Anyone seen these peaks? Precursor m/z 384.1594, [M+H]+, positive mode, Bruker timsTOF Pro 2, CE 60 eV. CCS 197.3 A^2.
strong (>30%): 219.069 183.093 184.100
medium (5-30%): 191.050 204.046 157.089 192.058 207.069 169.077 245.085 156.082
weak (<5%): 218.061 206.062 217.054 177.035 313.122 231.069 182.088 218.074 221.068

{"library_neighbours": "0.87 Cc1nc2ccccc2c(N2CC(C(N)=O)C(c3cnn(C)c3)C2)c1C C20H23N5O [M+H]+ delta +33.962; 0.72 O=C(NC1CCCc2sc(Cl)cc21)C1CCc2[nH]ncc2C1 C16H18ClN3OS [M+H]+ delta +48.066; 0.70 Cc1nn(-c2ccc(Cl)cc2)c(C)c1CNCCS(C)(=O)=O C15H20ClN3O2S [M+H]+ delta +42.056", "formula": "C20H22ClN5O", "groups": "amide; benzene ring; pyridine; pyrrolidine; pyrazole; aryl chloride", "smiles": "Cc1cc(N2CC(C(N)=O)C(c3cnn(C)c3)C2)c2cc(Cl)cc(C)c2n1"}
